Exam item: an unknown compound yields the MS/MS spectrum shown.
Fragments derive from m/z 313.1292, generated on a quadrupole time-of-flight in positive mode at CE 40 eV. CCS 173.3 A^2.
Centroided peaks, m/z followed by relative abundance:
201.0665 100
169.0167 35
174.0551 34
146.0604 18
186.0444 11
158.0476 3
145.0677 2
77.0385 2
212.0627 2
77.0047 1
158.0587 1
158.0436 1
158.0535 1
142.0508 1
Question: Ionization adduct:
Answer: [M+H]+
Question: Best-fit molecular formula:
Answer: C16H16N4O3
Question: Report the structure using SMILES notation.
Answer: COc1ccc(-c2n[nH]cc2C(=O)NCc2cc(C)on2)cc1
